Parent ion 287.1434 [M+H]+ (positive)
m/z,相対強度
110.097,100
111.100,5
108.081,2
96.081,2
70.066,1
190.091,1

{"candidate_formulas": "C13H22N2O3S (+3.5 ppm), C11H24FO5P (+5.5 ppm), C15H20F2O3 (-6.7 ppm); 28 CHNOPSFCl formulas within 10 ppm", "formula": "C13H22N2O3S", "precursor_ion": "C13H23N2O3S+", "groups": "amide, sulfone, tertiary amine, pyrrolidine", "smiles": "O=S(C)(=O)C1(CNC(=O)C2CCCN2C2CC2)CC1", "instrument": "Bruker timsTOF Pro 2", "collision_energy": "40 eV"}
